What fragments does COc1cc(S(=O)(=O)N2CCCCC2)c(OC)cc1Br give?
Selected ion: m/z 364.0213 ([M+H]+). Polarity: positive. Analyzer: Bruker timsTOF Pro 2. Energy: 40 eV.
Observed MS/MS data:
78.0468  34
84.0811  80 <C5H10N+>
108.0580  100 <C7H8O+>
124.0529  16
136.0529  43 <C8H8O2+>
154.9506  18 <C6H4Br+>
169.9371  11 <C6H3BrO+>
184.9600  24 <C7H6BrO+>
214.9697  12 <C8H8BrO2+>
CCS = 169.6
